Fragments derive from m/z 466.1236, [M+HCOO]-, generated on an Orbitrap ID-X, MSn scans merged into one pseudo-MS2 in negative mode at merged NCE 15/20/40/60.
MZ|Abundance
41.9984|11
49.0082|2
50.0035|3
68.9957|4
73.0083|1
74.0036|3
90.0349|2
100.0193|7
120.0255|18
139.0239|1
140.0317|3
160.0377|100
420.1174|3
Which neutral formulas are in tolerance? C22H22ClF2NO3 (-0.5 ppm), C20H18F3N3O4 (+1.1 ppm), C12H22F3N5O6S (+2.6 ppm), C10H19F4N9O3S (-3.3 ppm); 101 CHNOPSFCl formulas within 5 ppm. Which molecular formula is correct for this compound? C20H18F3N3O4. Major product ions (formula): 120.0255 C7H3FN-, 100.0193 C7H2N-, 68.9957 CF3-, 41.9984 CNO-. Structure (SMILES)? O=C(NCC1CC(=O)N(c2ccc3c(c2)OCO3)C1)Nc1cccc(C(F)(F)F)c1.
